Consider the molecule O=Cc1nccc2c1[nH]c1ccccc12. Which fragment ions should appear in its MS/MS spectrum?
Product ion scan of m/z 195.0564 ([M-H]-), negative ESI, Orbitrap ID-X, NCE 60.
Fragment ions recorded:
- above 30% of base peak: 167.061
- 5-30%: 140.050
- below 5%: 116.051
